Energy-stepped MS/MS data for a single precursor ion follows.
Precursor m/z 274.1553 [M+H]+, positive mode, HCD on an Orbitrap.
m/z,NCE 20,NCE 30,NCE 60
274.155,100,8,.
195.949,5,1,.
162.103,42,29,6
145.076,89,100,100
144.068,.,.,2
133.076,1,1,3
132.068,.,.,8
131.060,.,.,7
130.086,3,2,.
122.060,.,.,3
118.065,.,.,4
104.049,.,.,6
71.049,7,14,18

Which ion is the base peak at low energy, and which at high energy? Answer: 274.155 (C15H20N3O2+) and 145.076 (C9H9N2+), respectively.
fragments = 162.103 C9H12N3+; 145.076 C9H9N2+; 71.049 C4H7O+
formula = C15H19N3O2
smiles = O=C(CC1CCCO1)NCCc1c[nH]c2ncccc12
